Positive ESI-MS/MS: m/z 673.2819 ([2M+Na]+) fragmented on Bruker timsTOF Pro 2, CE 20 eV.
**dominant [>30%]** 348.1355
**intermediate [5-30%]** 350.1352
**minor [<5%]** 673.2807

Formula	C15H23N3O3S
Rdbe	6
